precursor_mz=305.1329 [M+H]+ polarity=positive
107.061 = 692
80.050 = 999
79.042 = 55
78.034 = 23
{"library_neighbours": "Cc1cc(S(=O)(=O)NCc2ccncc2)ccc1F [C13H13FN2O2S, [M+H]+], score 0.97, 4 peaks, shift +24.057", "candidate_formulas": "C14H25O3PS (-1.9 ppm), C16H20N2O2S (+3.5 ppm), C18H18F2O2 (-6.1 ppm), C12H24Cl2F2N2 (-9.3 ppm); 45 CHNOPSFCl formulas within 10 ppm", "formula": "C16H20N2O2S", "smiles": "CC(C)(C)c1ccc(S(=O)(=O)NCc2ccncc2)cc1", "instrument": "Bruker timsTOF Pro 2", "collision_energy": "60 eV", "ccs": "185.3"}
